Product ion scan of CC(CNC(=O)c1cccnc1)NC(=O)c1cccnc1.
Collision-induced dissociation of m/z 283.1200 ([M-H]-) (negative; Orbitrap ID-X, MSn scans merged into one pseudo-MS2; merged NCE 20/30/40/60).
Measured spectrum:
- strong [over 30%]: 41.9983 / 121.0403 / 283.1189
- medium [5 to 30%]: 78.0349
